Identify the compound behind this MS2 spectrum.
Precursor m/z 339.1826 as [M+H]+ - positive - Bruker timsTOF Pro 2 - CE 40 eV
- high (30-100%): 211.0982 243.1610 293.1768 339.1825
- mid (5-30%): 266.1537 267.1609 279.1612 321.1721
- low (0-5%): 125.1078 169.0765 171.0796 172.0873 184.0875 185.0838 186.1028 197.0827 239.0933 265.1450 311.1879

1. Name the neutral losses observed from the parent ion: CH2O2 (formic acid (or H2O + CO)) to 293.1768
2. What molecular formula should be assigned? C19H22N4O2
3. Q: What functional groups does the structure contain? carboxylic acid; benzene ring; pyrimidine
4. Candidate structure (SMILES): c1(CCCC(=O)O)nc2ccccc2c2nc(C3CCCCC3)nn12
